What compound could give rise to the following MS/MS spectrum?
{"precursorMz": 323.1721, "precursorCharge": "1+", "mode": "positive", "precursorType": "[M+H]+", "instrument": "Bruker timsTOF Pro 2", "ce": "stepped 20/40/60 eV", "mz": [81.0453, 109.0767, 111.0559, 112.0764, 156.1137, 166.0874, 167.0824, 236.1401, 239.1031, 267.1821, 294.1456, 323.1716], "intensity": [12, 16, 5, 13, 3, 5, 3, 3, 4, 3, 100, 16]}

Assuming [M+H]+, what neutral mass results? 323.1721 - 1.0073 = 322.1648 Da.
10 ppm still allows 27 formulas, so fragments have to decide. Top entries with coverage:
C15H22N4O4 +2.2 ppm, 100%
C13H24F2N4OS +2.9 ppm, 97%
C10H23ClN8O2 +4.9 ppm, 95%
C9H23N8O3P +5.4 ppm, 100%
C14H25F2N2O2P +8.2 ppm, 98%
Coverage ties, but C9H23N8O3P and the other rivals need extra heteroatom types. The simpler C15H22N4O4 is right (+2.2 ppm; RDBE 7).
Sub-formulas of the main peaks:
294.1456 C14H20N3O4+, loss of CH3N
236.1401 C12H18N3O2+, loss of C3H5NO2
166.0874 C9H12NO2+, loss of C6H11N3O2
112.0764 C6H10NO+, loss of C9H13N3O3
111.0559 C5H7N2O+, loss of C10H16N2O3
109.0767 C6H9N2+, loss of C9H14N2O4
81.0453 C4H5N2+, loss of C11H18N2O4
Pieces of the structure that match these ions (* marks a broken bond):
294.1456 *C(=O)CCC(*)(C)C(=O)N1CC(OCc2nc(CC)no2)C1
112.0764 *C1(C)CCC(=O)NC1
111.0559 *Cc1nc(CC)no1
Note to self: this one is C1(C)(C(=O)N2CC(OCc3nc(CC)no3)C2)CCC(=O)NC1, C15H22N4O4.
